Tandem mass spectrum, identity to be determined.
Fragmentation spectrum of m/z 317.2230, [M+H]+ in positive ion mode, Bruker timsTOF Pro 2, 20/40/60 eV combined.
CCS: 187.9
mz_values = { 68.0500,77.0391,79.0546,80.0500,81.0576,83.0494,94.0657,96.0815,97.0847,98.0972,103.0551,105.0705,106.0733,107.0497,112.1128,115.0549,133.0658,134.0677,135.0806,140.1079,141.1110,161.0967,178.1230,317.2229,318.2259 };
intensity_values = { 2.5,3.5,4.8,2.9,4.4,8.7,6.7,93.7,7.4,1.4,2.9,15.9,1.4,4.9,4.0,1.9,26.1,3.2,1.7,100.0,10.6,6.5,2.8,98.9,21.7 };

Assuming [M+H]+, what neutral mass results? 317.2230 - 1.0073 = 316.2157 Da.
10 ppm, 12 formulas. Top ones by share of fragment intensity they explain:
C16H29FN2O3 -1.6 ppm, 67%
C19H28N2O2 +2.0 ppm, 86%
C14H29ClN6 +4.7 ppm, 43%
C12H25FN8O +6.9 ppm, 76%
C16H32N2O2S -8.6 ppm, 67%
C19H28N2O2 was retained as the molecular formula: +2.0 ppm, RDBE 7, best fragment agreement.
Which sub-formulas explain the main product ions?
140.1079 C8H14NO+, loss of C11H15NO
133.0658 C9H9O+, loss of C10H20N2O
105.0705 C8H9+, loss of C11H20N2O2
96.0815 C6H10N+, loss of C13H19NO2
83.0494 C5H7O+, loss of C14H22N2O
Fragment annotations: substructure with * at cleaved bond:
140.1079 *C(=O)CC1CCN(C)CC1
96.0815 *C1CCN(C)CC1
Assigned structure O(CC)c1ccc(C2CC2NC(=O)CC2CCN(C)CC2)cc1; molecular formula C19H28N2O2.
